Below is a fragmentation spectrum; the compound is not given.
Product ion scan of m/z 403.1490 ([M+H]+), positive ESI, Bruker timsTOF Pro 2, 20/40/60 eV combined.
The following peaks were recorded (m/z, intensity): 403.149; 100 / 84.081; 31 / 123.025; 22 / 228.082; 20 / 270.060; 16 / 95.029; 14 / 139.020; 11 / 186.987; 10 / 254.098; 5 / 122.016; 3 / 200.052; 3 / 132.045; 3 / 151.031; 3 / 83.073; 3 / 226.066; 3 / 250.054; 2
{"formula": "C21H23FN2O3S", "smiles": "c1cccc2c1N(C(=O)c1ccc(F)c(S(=O)(=O)N3CCCCC3)c1)CCC2"}
